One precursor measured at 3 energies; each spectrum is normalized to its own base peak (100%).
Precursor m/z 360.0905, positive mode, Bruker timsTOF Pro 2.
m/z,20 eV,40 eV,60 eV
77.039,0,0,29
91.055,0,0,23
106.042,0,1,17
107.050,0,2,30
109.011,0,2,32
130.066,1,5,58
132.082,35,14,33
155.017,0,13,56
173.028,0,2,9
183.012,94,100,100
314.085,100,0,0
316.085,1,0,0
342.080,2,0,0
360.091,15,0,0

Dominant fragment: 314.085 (C17H16NO3S+) at low energy, 183.012 (C8H7O3S+) at high energy.
Q: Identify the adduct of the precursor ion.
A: [M+H]+
Q: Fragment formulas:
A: 314.085 C17H16NO3S+; 183.012 C8H7O3S+; 155.017 C7H7O2S+; 132.082 C9H10N+; 130.066 C9H8N+; 109.011 C6H5S+; 107.050 C7H7O+; 106.042 C7H6O+
Q: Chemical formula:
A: C18H17NO5S
Q: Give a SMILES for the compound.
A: C1(C(=O)O)Cc2ccccc2CN1C(=O)c1cccc(S(C)(=O)=O)c1
